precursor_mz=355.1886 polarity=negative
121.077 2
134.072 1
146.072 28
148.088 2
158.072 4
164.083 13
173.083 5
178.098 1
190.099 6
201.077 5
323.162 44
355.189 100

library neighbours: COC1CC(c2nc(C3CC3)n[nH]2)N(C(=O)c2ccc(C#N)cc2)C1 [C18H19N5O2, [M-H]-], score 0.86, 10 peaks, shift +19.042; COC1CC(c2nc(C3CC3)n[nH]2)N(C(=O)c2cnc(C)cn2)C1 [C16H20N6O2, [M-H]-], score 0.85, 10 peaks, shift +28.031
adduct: [M-H]-
neutral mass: 356.1961
candidate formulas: C18H24N6O2 (-0.6 ppm), C17H34ClFO2S (+1.9 ppm), C15H25FN6O3 (-3.8 ppm), C17H29ClN4O2 (-5.7 ppm), C16H31F2O4P (+8.6 ppm); 44 CHNOPSFCl formulas within 10 ppm
formula: C18H24N6O2
fragments: 323.162 C17H19N6O-; 201.077 C10H9N4O-; 190.099 C10H12N3O-; 164.083 C8H10N3O-; 146.072 C8H8N3-
neutral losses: CH4O (methanol) to 323.162
smiles: CCc1nnc(C)cc1C(=O)N1CC(OC)CC1c1nc(C2CC2)n[nH]1
instrument: Bruker timsTOF Pro 2
collision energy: stepped 20/40/60 eV
ccs: 198.9
